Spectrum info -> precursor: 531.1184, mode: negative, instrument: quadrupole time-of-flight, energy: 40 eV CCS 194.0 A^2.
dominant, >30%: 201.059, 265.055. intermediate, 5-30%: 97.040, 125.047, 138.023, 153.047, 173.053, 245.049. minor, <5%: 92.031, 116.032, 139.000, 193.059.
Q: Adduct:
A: [2M-H]-
Q: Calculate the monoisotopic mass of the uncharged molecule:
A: 266.0627
Q: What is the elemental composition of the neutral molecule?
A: C8H9F3N4O3
Q: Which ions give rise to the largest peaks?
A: 265.055 C8H8F3N4O3-; 245.049 C8H7F2N4O3-; 125.047 C4H5N4O-
Q: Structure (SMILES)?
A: Cn1cc(C(=O)NC(CC(=O)O)C(F)(F)F)nn1
